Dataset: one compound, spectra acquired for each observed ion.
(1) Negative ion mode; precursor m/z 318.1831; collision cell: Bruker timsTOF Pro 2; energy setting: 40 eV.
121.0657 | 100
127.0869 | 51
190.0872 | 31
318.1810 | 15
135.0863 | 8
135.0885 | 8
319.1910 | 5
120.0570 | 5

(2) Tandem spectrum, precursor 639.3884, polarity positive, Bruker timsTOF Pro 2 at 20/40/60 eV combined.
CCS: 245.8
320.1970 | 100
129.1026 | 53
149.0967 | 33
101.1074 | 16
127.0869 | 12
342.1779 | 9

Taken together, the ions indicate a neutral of 319.1904 from 318.1831 as [M-H]-, 319.1906 from 639.3884 as [2M+H]+.
Formula	C17H25N3O3
Fragments	from the [2M+H]+ precursor, 320.1970 C17H26N3O3+, 149.0967 C10H13O+, 129.1026 C6H13N2O+, 127.0869 C6H11N2O+, 101.1074 C5H13N2+
Smiles	Cc1cc(CCNC(=O)N2CC(=O)N(C)C(C)C2)cc(C)c1O
